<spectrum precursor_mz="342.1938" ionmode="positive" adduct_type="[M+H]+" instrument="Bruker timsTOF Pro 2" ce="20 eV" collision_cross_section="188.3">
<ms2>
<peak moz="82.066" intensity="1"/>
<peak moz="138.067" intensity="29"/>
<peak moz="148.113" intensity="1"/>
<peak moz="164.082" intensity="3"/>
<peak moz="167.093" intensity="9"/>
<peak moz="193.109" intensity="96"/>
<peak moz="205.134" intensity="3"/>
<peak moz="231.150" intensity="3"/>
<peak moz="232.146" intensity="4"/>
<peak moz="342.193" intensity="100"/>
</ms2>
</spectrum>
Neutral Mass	341.1852
Formula	C18H23N5O2
Precursor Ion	C18H24N5O2+
Fragments	232.146 C13H18N3O+, 205.134 C12H17N2O+, 193.109 C9H13N4O+, 167.093 C7H11N4O+, 138.067 C6H8N3O+
Smiles	Cc1cccc(C)c1NC(=O)CN1CCN(c2ncc[nH]c2=O)CC1
